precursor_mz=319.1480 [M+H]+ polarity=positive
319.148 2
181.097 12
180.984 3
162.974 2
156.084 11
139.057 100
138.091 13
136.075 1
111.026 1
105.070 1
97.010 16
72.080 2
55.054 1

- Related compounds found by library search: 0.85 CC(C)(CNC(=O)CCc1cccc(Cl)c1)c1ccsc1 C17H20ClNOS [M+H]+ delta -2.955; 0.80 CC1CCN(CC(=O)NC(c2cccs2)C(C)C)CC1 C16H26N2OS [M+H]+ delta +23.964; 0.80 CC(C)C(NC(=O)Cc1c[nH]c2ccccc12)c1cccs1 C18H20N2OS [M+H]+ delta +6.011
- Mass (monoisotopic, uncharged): 318.1402
- Candidate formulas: C25H18 (-0.4 ppm), C8H24FN6O2PS (+1.3 ppm), C17H22N2O2S (+1.6 ppm); 23 CHNOPSFCl formulas within 5 ppm
- So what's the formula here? C17H22N2O2S
- Top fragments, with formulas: 181.097 C9H13N2O2+; 139.057 C8H11S+; 138.091 C8H12NO+
- Identify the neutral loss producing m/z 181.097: C8H10S
- Which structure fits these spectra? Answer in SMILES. N(C(=O)NCC(C)(C)c1ccsc1)c1ccc(OCC)cc1
- Which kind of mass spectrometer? Orbitrap ID-X
- Which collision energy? NCE 30
